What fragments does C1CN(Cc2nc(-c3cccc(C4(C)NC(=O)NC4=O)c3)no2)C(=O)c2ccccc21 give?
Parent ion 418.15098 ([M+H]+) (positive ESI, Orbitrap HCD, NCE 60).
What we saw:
160.07572 100 C10H10NO+
130.06504 20 C9H8N+
132.08069 15 C9H10N+
145.05219 14 C9H7NO+
119.04896 8 C8H7O+
105.06969 3 C8H9+
131.04906 3 C9H7O+
115.05402 3 C9H7+
148.07567 3 C9H10NO+
91.05402 2 C7H7+
133.06470 2 C9H9O+
